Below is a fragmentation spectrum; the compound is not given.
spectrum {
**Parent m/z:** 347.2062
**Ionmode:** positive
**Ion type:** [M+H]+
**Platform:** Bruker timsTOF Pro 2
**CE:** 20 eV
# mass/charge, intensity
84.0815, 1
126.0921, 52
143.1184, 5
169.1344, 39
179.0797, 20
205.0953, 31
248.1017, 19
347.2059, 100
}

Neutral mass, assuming [M+H]+: 347.2062 - 1.0073 = 346.1989 Da.
formula_candidates=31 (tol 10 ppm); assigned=C16H25F3N4O; error=+2.5 ppm; rdbe=5
Fragments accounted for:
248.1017 C10H13F3N3O+, loss of C6H13N
205.0953 C9H12F3N2+, loss of C7H14N2O
179.0797 C7H10F3N2+, loss of C9H16N2O
169.1344 C9H17N2O+, loss of C7H9F3N2
126.0921 C7H12NO+, loss of C9H14F3N3
Which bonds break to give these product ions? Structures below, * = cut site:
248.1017 *C(=O)NC(C)c1c(C)nn(CC(F)(F)F)c1C
205.0953 *C(C)c1c(C)nn(CC(F)(F)F)c1C
179.0797 *c1c(C)nn(CC(F)(F)F)c1C
169.1344 *C(C)NC(=O)N1CCCC1(C)C
Hence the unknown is Cc1nn(CC(F)(F)F)c(C)c1C(C)NC(=O)N1CCCC1(C)C, corresponding to C16H25F3N4O.
